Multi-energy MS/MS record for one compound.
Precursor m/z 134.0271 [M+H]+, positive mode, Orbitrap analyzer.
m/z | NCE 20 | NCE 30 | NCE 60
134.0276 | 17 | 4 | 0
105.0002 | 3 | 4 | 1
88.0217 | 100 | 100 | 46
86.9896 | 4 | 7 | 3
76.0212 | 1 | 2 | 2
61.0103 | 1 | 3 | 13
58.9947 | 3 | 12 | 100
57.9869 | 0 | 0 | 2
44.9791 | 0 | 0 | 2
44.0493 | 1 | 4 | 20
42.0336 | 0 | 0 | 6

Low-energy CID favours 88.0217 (C3H6NS+), whereas high-energy CID favours 58.9947 (C2H3S+).
fragments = 88.0217 C3H6NS+; 61.0103 C2H5S+; 58.9947 C2H3S+; 44.0493 C2H6N+
formula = C4H7NO2S
class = Organic acids and derivatives / Carboxylic acids and derivatives
smiles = N1CSCC1C(=O)O
name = Timonacic
